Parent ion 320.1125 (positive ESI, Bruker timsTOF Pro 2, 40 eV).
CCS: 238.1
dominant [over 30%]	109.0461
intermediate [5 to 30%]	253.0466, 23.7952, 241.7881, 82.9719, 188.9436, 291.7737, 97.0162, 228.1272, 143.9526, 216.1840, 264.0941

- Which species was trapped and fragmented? [M+H]+
- Monoisotopic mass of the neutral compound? 319.1042
- Which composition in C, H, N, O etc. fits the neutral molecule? C17H18FNO2S
- Which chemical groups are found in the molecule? sulfonamide; benzene ring; pyrrolidine; aryl fluoride
- Output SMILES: O=S(=O)(Cc1ccc(F)cc1)N1CCCC1c1ccccc1
